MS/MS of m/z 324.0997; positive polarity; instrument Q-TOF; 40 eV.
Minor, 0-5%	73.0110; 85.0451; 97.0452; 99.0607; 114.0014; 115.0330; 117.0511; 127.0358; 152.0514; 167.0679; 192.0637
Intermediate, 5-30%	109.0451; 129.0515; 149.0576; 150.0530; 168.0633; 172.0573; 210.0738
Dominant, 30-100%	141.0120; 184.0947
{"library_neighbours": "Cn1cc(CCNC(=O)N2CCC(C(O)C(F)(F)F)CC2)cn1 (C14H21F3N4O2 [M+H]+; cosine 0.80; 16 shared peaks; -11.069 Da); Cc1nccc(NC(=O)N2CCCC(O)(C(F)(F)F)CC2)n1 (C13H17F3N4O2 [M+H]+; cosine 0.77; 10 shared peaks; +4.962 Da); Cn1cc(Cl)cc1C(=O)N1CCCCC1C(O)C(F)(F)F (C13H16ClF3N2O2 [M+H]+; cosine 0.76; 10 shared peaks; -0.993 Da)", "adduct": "[M+H]+", "formula": "C12H16F3N3O2S", "fragments": "184.0947 C7H13F3NO+; 141.0120 C5H5N2OS+; 129.0515 C7H7F2+", "smiles": "Cc1cnc(NC(=O)N2CCC(C(O)C(F)(F)F)CC2)s1"}
